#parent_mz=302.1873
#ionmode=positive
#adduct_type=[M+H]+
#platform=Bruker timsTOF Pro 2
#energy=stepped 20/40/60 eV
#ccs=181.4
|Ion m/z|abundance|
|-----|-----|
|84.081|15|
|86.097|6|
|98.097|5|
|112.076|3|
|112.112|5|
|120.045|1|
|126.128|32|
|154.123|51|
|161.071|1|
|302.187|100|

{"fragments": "126.128 C8H16N+; 112.112 C7H14N+; 98.097 C6H12N+; 86.097 C5H12N+; 84.081 C5H10N+", "diagnostic_ions": "84.081 = tetrahydropyridinium (piperidine type)", "formula": "C17H23N3O2", "rdbe": "8", "smiles": "CCCN1CCCC(c2nc(-c3ccccc3OC)no2)C1"}
